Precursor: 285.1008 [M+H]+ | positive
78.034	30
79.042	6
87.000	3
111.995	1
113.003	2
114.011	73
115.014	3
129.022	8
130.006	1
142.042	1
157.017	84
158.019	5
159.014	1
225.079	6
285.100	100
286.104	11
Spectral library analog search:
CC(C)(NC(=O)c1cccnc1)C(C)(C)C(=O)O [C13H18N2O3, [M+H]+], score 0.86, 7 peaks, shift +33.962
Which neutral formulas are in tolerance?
C9H18FN2O5P (-0.7 ppm), C13H17ClN2O3 (+2.7 ppm), C13H20Cl2F2 (+8.8 ppm), C10H17FO8 (+9.8 ppm); 32 CHNOPSFCl formulas within 10 ppm
Empirical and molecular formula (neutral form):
C13H17ClN2O3
Name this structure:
3-[(3-chloropyridin-4-yl)formamido]-3-ethylpentanoic acid
Structure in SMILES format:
CCC(CC)(CC(=O)O)NC(=O)c1ccncc1Cl
Which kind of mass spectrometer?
Bruker timsTOF Pro 2
Which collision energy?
20/40/60 eV combined
Collision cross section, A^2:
167.4
